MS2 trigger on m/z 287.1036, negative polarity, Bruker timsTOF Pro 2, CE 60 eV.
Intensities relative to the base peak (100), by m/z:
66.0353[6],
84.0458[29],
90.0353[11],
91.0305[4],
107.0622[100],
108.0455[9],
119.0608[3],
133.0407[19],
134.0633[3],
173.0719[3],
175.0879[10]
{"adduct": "[M-H]-", "formula": "C15H16N2O4", "smiles": "c1(NC(=O)C2(C(=O)O)CC2)cccc(NC(=O)C2CC2)c1"}
